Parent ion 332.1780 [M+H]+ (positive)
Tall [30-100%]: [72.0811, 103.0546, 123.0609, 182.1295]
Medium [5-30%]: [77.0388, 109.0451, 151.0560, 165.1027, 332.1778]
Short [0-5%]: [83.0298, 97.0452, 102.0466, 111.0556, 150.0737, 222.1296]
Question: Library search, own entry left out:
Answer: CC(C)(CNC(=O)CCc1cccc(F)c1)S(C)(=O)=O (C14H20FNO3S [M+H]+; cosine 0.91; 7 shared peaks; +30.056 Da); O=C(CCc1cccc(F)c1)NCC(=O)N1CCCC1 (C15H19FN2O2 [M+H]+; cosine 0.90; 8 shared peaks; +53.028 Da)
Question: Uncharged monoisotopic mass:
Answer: 331.1696
Question: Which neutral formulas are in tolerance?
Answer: C19H26NO2P (+1.8 ppm), C18H22FN3O2 (+3.4 ppm), C10H26FN5O4S (+5.3 ppm), C14H28ClF2NO3 (-5.6 ppm), C11H19F2N9O (+8.0 ppm); 36 CHNOPSFCl formulas within 10 ppm
Question: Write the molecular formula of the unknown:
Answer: C18H22FN3O2
Question: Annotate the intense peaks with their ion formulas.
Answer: 123.0609 C8H8F+; 109.0451 C7H6F+; 103.0546 C8H7+; 77.0388 C6H5+; 72.0811 C4H10N+
Question: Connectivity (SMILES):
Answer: CC(C)C(NC(=O)CCc1ccccc1F)c1nc(C2CC2)no1
Question: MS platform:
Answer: Bruker timsTOF Pro 2
Question: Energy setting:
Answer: 20/40/60 eV combined
Question: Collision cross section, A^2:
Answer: 173.1
